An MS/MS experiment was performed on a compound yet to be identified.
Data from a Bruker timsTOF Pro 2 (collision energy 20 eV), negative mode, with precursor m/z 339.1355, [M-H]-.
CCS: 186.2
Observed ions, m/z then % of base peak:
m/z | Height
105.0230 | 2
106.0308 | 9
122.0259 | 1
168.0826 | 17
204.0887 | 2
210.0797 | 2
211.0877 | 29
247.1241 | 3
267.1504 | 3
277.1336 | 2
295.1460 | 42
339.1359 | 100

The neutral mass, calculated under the [M-H]- assumption, is 339.1355 + 1.0073 = 340.1428 Da.
64 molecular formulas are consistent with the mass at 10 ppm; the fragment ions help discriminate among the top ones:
C19H20N2O4 +1.4 ppm, 98%
C13H21N6O3P +4.4 ppm, 98%
C12H17FN8O3 +5.9 ppm, 98%
Tied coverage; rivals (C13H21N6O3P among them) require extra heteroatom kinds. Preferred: C19H20N2O4, +1.4 ppm, RDBE 11.
Candidate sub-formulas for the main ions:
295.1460 C18H19N2O2-, loss of carbon dioxide (CO2)
267.1504 C17H19N2O-, loss of C2O3
211.0877 C13H11N2O-, loss of C6H8O3
168.0826 C12H10N-, loss of C7H9NO4
106.0308 C6H4NO-, loss of C13H15NO3
Here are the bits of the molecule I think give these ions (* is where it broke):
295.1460 *c1cccc(C(=O)N(Cc2ccccc2)CC2CCCO2)n1
211.0877 *c1cccc(C(=O)N(*)Cc2ccccc2)n1
Our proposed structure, O=C(O)c1cccc(C(=O)N(Cc2ccccc2)CC2CCCO2)n1, matches the formula C19H20N2O4.
